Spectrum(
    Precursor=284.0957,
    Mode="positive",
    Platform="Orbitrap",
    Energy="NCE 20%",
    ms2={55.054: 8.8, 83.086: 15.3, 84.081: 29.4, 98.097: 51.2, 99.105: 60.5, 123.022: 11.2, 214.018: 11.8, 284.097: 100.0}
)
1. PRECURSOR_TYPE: [M+H]+
2. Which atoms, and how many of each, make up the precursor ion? C13H18NO4S+
3. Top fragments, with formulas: 99.105 C6H13N+; 98.097 C6H12N+; 84.081 C5H10N+
4. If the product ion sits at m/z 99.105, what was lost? C7H5O4S
5. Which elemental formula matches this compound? C13H17NO4S
6. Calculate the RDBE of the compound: 6
7. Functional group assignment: carboxylic acid, sulfonamide, benzene ring, piperidine
8. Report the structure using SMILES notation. CC1CCCN(S(=O)(=O)c2ccc(C(=O)O)cc2)C1
